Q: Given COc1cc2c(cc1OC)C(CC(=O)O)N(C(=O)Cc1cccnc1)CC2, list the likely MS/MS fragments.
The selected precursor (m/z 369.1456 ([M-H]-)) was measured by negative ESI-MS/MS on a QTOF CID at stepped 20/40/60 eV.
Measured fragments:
Tall (>30%): 147.046 [C9H7O2-],162.069 [C10H10O2-],250.109 [C13H16NO4-] | Medium (5-30%): 177.093 [C11H13O2-] | Short (<5%): 92.052 [C6H6N-],369.144 [C20H21N2O5-]
CCS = 190.3
